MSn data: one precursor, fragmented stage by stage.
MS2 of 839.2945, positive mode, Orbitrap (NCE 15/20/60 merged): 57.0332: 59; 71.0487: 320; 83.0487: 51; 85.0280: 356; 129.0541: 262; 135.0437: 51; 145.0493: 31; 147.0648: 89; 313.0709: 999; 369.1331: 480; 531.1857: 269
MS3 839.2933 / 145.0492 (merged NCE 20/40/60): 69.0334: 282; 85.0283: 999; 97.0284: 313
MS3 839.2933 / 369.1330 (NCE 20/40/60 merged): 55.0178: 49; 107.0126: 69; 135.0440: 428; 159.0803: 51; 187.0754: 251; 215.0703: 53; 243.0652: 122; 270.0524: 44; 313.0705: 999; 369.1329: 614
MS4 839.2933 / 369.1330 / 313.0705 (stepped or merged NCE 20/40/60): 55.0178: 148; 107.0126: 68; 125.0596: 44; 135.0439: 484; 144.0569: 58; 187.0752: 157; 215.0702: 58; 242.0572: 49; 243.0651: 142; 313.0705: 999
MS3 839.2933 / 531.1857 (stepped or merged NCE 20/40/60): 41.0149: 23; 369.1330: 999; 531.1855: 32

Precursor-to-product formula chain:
C39H51O20+, minus C33H42O16 gives C6H9O4+
C39H51O20+, minus C18H30O14 gives C21H21O6+, minus C4H8 gives C17H13O6+
C39H51O20+, minus C12H20O9 gives C27H31O11+
Q: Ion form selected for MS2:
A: [M+H]+
Q: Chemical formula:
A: C39H50O20
Q: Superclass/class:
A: Flavonoid glycosides
Q: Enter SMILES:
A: O=c1c(OC2OC(C)C(O)C(O)C2OC2OC(CO)C(O)C(O)C2O)c(-c2ccc(OC)cc2)oc2c(CC=C(C)C)c(OC3OC(CO)C(O)C(O)C3O)cc(O)c12
Q: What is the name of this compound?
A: Epimedin A
Q: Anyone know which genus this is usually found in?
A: Epimedium
